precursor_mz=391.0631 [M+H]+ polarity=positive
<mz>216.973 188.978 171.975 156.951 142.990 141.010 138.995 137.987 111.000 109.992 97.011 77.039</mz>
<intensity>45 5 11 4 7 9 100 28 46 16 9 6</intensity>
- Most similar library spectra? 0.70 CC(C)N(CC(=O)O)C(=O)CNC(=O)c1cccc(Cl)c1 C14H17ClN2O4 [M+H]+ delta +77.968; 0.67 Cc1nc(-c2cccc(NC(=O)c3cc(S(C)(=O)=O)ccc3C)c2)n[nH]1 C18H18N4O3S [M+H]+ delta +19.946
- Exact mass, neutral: 390.0553
- Determine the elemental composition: C17H15ClN4O3S
- Fragment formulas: 216.973 C8H6ClO3S+; 141.010 C7H6ClO+; 138.995 C7H4ClO+; 111.000 C6H4Cl+; 77.039 C6H5+
- In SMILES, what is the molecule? Cn1cnc(-c2cccc(NC(=O)c3ccc(Cl)c(S(C)(=O)=O)c3)c2)n1
- What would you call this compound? 4-chloro-3-methanesulfonyl-N-[3-(1-methyl-1H-1,2,4-triazol-3-yl)phenyl]benzamide
- Instrument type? Bruker timsTOF Pro 2
- Collision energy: 60 eV
- CCS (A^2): 182.8
